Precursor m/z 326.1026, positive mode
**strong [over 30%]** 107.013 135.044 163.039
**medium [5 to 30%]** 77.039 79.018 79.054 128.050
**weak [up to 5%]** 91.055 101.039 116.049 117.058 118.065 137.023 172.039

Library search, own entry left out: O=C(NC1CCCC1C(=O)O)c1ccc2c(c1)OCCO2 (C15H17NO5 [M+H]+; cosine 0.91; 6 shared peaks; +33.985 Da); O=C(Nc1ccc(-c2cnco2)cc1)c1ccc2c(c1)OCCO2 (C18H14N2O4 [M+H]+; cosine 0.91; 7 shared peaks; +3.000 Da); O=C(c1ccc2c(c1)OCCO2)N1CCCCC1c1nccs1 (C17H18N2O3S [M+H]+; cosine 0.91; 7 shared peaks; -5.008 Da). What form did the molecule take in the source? [M+H]+. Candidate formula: C18H15NO5. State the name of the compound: 1-(2,3-dihydro-1,4-benzodioxine-6-carbonyl)-2,3-dihydro-1H-indole-5-carboxylic acid. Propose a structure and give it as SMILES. O=C(O)c1ccc2c(c1)CCN2C(=O)c1ccc2c(c1)OCCO2. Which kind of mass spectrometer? Bruker timsTOF Pro 2. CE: 60 eV. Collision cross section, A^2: 177.2.
